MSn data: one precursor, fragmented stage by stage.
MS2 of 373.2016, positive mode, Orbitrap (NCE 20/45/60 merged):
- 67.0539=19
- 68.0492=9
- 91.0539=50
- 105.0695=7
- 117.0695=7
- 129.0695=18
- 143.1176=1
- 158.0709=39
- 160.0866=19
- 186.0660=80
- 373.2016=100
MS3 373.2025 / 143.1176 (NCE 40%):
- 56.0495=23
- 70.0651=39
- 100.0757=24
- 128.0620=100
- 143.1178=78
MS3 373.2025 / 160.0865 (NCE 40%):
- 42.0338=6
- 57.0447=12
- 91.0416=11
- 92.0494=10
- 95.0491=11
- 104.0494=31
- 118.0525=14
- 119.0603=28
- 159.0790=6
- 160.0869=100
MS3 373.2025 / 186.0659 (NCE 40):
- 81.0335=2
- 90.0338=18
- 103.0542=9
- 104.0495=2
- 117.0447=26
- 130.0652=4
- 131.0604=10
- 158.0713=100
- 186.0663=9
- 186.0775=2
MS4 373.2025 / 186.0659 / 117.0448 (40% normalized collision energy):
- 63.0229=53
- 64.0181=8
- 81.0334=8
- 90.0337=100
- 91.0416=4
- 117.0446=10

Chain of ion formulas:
C23H25N4O+, minus C14H15NO gives C9H10N3+
C23H25N4O+, minus C13H17N gives C10H8N3O+
{"adduct": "[M+H]+", "formula": "C23H24N4O", "smiles": "Cc1nc(-c2ccc(C(=O)N3C4CCC3CC(c3ccccc3)C4)cc2)n[nH]1"}
